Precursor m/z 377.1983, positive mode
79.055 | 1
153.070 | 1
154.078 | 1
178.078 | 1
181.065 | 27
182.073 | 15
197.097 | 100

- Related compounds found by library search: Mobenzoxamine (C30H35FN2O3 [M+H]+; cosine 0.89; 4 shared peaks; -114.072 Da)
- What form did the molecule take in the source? [M+H]+
- What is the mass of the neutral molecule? 376.1899
- Predicted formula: C22H24N4O2
- Rings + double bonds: 13
- Please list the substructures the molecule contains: lactam; methoxy; secondary amine; benzene ring; pyrazole
- Structure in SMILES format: COc1ccccc1-c1ccc(CNC2CCN(c3cnn(C)c3)C2=O)cc1
- Which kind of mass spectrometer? Bruker timsTOF Pro 2
- Which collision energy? stepped 20/40/60 eV
- CCS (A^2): 205.8
